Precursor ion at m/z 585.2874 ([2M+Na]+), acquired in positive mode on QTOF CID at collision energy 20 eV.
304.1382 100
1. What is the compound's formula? C12H19N5O3
